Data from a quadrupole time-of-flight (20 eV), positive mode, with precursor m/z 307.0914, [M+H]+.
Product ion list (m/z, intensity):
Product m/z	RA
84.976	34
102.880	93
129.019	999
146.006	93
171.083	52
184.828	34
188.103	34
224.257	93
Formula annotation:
C15H15FN2O2S
Assigned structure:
NC(=O)C(CNC(=O)c1ccsc1)Cc1ccc(F)cc1
